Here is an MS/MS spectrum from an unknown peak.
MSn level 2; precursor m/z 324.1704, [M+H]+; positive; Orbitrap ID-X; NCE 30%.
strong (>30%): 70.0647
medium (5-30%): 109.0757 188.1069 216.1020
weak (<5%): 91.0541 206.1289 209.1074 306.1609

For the [M+H]+ case the neutral comes to 324.1704 - 1.0073 = 323.1631 Da.
Candidate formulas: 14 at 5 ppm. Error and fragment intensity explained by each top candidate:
C9H19F2N9O2 +0.5 ppm, 100%
C19H21N3O2 -0.8 ppm, 100%
C10H23FN7O2P -1.1 ppm, 100%
Rather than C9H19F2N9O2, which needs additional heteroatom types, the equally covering C19H21N3O2 is selected (-0.8 ppm, RDBE 11).
Annotated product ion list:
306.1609 C19H20N3O+, loss of water (H2O)
216.1020 C13H14NO2+, loss of C6H8N2
188.1069 C12H14NO+, loss of C7H8N2O
109.0757 C6H9N2+, loss of C13H13NO2
70.0647 C4H8N+, loss of C15H14N2O2; pyrrolinium (proline/pyrrolidine immonium)
Bond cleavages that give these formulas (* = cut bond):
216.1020 *C(=O)C1CCCN1C(=O)Cc1ccccc1
188.1069 *C1CCCN1C(=O)Cc1ccccc1
109.0757 *Nc1cccc(C)n1
70.0647 *C1CCCN1*
Answer: C19H21N3O2, c1cccc(CC(=O)N2CCCC2C(=O)Nc2cccc(C)n2)c1
